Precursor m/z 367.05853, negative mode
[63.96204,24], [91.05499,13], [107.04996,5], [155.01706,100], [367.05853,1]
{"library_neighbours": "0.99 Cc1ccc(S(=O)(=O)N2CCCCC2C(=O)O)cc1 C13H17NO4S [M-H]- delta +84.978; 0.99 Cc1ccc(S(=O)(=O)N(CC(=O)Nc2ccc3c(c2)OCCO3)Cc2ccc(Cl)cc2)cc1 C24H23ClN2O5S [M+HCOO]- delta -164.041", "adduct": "[M-H]-", "neutral_mass": "368.0653", "formula": "C19H16N2O2S2", "fragments": "155.01706 C7H7O2S-; 91.05499 C7H7-; 63.96204 O2S-", "smiles": "c1(C)ccc(S(=O)(=O)Nc2cc(-c3ccc(C#N)s3)ccc2C)cc1", "name": "N-(5-(5-Cyanothiophen-2-yl)-2-methylphenyl)-4-methylbenzenesulfonamide", "instrument": "Orbitrap ID-X", "collision_energy": "NCE 45"}
